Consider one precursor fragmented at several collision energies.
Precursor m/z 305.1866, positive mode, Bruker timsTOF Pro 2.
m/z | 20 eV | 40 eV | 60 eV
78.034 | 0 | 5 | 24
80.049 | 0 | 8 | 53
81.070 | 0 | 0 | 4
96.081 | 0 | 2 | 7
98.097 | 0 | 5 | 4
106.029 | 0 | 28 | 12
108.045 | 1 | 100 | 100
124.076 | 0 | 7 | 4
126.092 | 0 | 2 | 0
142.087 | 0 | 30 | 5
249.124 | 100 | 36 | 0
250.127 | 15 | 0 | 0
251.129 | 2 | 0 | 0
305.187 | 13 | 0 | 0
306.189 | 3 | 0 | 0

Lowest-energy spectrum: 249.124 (C13H17N2O3+) on top. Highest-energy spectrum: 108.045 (C6H6NO+) on top.
adduct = [M+H]+
fragments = 249.124 C13H17N2O3+; 142.087 C7H12NO2+; 108.045 C6H6NO+; 106.029 C6H4NO+; 80.049 C5H6N+; 78.034 C5H4N+
formula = C17H24N2O3
smiles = CC1C(C(=O)OC(C)(C)C)CCCN1C(=O)c1cccnc1
